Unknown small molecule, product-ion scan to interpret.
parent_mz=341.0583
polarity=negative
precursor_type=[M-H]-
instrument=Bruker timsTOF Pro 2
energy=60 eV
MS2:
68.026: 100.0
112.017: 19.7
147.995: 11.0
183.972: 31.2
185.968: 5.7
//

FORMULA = C14H16Cl2N4O2
SMILES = CC(C)C(O)CNC(=O)c1cnnn1-c1cccc(Cl)c1Cl
